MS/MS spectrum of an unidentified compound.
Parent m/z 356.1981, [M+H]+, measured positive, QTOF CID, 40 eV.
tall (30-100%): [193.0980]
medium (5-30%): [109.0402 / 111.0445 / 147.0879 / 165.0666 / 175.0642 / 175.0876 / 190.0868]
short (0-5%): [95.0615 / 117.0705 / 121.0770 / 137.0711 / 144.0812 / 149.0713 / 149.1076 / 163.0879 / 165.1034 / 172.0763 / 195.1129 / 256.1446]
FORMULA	C20H25N3O3
SMILES	COc1cccc2c1CCN(C(=O)C1CCCOC1c1nccn1C)C2
